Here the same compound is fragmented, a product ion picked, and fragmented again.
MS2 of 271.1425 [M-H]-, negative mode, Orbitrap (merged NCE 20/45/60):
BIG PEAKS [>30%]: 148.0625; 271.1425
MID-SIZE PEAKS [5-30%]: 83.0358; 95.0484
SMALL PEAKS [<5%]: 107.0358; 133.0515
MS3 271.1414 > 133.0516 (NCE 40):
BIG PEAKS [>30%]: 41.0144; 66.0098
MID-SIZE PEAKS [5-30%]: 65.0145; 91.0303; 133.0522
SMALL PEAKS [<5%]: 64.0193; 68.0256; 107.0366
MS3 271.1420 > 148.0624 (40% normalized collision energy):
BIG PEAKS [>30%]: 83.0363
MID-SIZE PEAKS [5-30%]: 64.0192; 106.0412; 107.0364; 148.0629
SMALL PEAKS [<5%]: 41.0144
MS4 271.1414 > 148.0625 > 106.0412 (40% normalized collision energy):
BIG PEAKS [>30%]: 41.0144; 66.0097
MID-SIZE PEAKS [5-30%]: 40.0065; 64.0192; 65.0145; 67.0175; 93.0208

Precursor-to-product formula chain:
C12H15N8- -(C6H10N4)-> C6H5N4-
C12H15N8- -(C6H9N3)-> C6H6N5- -(CH2N2)-> C5H4N3-
1. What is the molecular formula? C12H16N8
2. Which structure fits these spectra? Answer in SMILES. Cn1c(C)nnc1CCNc1cc(C)nc2ncnn12
